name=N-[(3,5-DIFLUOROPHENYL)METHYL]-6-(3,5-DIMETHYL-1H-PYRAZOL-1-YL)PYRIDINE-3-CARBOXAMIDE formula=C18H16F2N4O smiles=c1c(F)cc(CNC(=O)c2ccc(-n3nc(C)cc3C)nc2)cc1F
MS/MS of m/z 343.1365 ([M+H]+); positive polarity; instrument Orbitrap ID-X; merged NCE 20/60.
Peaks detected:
343.1361	100	C18H17F2N4O+
127.0352	18	C7H5F2+
173.0948	10	C10H11N3+
131.0728	8
130.0650	4
133.0759	4
202.0974	3	C11H12N3O+
132.0681	3
199.0978	3	C11H11N4+
158.0598	3
